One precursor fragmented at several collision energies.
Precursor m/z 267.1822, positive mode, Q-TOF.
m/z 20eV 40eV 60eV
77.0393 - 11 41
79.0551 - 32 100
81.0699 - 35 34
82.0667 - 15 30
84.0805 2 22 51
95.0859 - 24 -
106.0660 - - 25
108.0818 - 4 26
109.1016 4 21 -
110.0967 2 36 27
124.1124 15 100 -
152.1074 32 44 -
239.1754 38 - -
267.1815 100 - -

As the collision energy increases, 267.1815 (C13H23N4O2+) gives way to 79.0551 (C6H7+) as the dominant ion.
{"adduct": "[M+H]+", "fragments": "152.1074 C9H14NO+; 124.1124 C8H14N+; 110.0967 C7H12N+; 109.1016 C8H13+; 108.0818 C7H10N+; 106.0660 C7H8N+; 95.0859 C7H11+; 84.0805 C5H10N+", "formula": "C13H22N4O2", "smiles": "COCCC1CCCCN(C(=O)c2cnnn2C)C1"}
